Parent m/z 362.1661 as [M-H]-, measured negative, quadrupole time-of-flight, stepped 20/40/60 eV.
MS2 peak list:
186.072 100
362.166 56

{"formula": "C22H22FN3O", "fragments": "186.072 C12H9FN-", "smiles": "CNC(=O)c1ccc(CN2CC=C(c3c[nH]c4cc(F)ccc34)CC2)cc1"}
